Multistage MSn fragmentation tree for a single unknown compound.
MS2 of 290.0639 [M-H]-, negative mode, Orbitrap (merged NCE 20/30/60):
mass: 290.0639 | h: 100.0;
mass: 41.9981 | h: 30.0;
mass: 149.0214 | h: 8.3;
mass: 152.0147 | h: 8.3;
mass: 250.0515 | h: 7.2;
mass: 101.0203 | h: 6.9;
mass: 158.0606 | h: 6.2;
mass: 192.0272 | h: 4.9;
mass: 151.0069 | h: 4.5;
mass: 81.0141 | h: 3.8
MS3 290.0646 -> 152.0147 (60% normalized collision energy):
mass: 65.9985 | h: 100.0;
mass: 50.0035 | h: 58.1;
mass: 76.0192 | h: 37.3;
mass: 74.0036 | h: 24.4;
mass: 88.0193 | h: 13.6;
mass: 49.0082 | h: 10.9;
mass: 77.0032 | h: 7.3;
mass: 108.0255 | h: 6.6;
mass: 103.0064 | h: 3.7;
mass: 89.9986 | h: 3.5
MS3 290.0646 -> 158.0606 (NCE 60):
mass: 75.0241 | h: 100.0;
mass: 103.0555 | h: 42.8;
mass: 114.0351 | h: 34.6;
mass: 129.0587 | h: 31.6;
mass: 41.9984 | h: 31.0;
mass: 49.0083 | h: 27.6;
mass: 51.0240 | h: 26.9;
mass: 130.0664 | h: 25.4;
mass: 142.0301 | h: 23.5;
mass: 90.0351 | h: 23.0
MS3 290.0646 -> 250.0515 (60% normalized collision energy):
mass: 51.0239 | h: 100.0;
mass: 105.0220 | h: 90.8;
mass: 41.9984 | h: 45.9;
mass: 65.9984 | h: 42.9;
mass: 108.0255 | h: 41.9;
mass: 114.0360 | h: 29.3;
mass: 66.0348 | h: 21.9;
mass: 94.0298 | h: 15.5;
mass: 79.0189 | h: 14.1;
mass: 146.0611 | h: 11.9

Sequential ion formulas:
C12H11F3NO4- -(C2H3F3O3)-> C10H8NO-
C12H11F3NO4- -(F2H2)-> C12H9FNO4-
- Molecular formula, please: C12H12F3NO4
- Which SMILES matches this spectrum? Cc1occ(C(F)(F)F)c1C(=O)NCC1(C(=O)O)CC1
